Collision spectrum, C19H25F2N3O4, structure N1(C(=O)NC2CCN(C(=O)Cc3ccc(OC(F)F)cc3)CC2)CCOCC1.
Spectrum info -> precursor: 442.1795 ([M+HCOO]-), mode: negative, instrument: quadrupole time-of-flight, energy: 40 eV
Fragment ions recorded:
{309.1057|100.0 183.0264|90.3 212.1409|55.7 86.0611|45.3 396.1722|12.3 125.0717|9.5 259.1105|7.8}
